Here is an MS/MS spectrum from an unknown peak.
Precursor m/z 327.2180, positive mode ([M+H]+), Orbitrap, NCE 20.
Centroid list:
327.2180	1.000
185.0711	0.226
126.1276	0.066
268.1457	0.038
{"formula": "C19H26N4O", "smiles": "C(=O)(NC1CCN(C(C)C)CC1)c1cn(C)nc1-c1ccccc1"}
